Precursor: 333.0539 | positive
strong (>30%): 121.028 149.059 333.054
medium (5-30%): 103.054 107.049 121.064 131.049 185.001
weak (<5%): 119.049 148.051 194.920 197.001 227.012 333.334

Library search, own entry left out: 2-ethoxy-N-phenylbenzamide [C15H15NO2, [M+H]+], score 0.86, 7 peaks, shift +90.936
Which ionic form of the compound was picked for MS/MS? [M+H]+
State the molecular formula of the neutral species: C15H12N2O5S
Major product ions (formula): 185.001 C6H5N2O3S+; 149.059 C9H9O2+; 131.049 C9H7O+; 121.064 C8H9O+; 121.028 C7H5O2+; 119.049 C8H7O+; 107.049 C7H7O+; 103.054 C8H7+
Resolved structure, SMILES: c1(=O)c2sccc2n(CC2COc3ccccc3O2)c(=O)n1O
Which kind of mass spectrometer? Orbitrap ID-X
CE: NCE 20
